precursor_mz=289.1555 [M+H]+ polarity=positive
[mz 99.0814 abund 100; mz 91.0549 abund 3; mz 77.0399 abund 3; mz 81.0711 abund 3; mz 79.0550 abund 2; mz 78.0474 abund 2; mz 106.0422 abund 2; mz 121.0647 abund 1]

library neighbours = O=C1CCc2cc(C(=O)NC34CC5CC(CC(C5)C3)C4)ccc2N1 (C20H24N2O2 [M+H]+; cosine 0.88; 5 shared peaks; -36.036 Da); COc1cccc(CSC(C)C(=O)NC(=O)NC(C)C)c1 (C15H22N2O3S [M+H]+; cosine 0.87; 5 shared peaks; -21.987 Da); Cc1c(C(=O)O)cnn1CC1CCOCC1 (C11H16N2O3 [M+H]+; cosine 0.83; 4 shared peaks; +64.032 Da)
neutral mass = 288.1474
formula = C16H20N2O3
fragments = 99.0814 C6H11O+; 91.0549 C7H7+
diagnostic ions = 77.0399 = phenyl
name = 3-(3-methoxy-5-methylphenyl)-5-(2-methyloxan-2-yl)-1,2,4-oxadiazole
smiles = COc1cc(C)cc(-c2noc(C3(C)CCCCO3)n2)c1
instrument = Bruker timsTOF Pro 2
collision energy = 60 eV
ccs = 172.6
